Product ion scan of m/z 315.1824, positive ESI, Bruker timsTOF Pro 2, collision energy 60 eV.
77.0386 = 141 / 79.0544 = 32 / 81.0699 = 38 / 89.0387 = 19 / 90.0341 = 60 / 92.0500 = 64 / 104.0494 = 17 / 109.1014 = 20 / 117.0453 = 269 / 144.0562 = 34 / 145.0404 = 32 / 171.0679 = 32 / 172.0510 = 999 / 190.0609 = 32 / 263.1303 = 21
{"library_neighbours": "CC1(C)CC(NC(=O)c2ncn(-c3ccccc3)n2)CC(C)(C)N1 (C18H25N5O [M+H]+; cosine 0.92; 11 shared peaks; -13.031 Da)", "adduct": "[M+H]+", "formula": "C17H22N4O2", "fragments": "172.0510 C9H6N3O+; 144.0562 C8H6N3+; 92.0500 C6H6N+; 81.0699 C6H9+; 77.0386 C6H5+", "diagnostic_ions": "77.0386 = phenyl", "smiles": "CC1(C)CC(NC(=O)c2ncn(-c3ccccc3)n2)C(C)(C)O1", "name": "1-phenyl-N-(2,2,5,5-tetramethyloxolan-3-yl)-1H-1,2,4-triazole-3-carboxamide"}
